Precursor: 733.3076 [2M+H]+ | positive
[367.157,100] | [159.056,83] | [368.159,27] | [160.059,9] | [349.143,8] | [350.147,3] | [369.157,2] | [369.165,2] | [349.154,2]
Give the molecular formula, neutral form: C20H19FN4O2
Fragment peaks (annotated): 367.157 C20H20FN4O2+
Q: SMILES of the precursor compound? Cn1cnc2cc(C(=O)NC3CCN(Cc4ccc(F)cc4)C3=O)ccc21
MS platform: Bruker timsTOF Pro 2
Collision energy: 40 eV
Collision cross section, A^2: 257.4
